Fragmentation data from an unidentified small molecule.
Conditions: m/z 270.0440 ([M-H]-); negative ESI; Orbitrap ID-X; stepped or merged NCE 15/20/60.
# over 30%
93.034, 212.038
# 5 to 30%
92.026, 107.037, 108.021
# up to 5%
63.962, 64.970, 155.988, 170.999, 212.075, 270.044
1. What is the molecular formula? C11H13NO5S
2. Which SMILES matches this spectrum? O(CC(=O)O)c1ccc(S(=O)(=O)NCC=C)cc1
